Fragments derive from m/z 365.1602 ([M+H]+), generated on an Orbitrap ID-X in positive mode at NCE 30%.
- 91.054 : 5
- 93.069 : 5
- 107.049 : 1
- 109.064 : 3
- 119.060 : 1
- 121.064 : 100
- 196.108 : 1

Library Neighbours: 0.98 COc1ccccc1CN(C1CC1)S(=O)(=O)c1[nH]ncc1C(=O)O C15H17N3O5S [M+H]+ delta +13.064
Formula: C20H20N4O3
Fragments: 121.064 C8H9O+; 93.069 C7H9+; 91.054 C7H7+
Diagnostic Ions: 91.054 = benzyl/tropylium
Smiles: c1cc(C(=O)N2CCNC(=O)C2)cc2ncn(Cc3ccccc3OC)c12
